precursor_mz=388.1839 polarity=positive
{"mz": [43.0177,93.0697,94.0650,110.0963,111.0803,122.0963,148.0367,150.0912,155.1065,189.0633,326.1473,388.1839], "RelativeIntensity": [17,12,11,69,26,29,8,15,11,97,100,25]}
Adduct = [M+H]+
Candidate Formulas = C18H24F3N3O3 (-0.9 ppm), C13H22FN9O4 (-3.2 ppm), C21H26FN3OS (-3.7 ppm); 40 CHNOPSFCl formulas within 5 ppm
Formula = C18H24F3N3O3
Fragments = 326.1473 C16H19F3N3O+; 189.0633 C8H8F3N2+; 122.0963 C8H12N+; 111.0803 C7H11O+; 110.0963 C7H12N+
Groups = amide; piperidine; pyrazole; trifluoromethyl
Smiles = CC1(C2CCCN(C(=O)Cn3nc(C(F)(F)F)c4c3CCC4)C2)OCCO1
Instrument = Orbitrap ID-X, MSn scans merged into one pseudo-MS2
Collision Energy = stepped or merged NCE 15/20/30/40/60
